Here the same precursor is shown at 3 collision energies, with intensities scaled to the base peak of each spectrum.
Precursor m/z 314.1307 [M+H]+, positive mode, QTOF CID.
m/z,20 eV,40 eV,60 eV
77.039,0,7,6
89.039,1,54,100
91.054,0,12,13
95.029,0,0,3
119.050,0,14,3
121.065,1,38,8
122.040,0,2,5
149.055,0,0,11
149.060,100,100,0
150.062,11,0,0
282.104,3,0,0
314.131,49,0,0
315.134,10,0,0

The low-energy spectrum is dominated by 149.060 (C9H9O2+), the high-energy spectrum by 89.039 (C7H5+).
Major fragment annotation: 149.060 C9H9O2+, 119.050 C8H7O+, 91.054 C7H7+, 89.039 C7H5+
Which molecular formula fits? C17H16FN3O2
Structural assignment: COCc1cccc(C(=O)NCc2nc3cc(F)ccc3[nH]2)c1
